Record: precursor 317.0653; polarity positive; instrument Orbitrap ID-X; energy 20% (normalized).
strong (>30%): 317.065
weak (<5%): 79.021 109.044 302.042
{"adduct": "[M+H]+", "formula": "C16H12O7", "precursor_ion": "C16H13O7+", "class": "Flavonoids", "np_class": "Shikimates and Phenylpropanoids > Flavonoids", "groups": "phenol; methoxy; benzene ring", "smiles": "c1c(-c2oc3cc(O)cc(O)c3c(=O)c2O)ccc(OC)c1O", "name": "Tamarixetin", "reported_from": "Ginkgo biloba, Chromolaena odorata, Tamarix senegalensis and 8 more"}
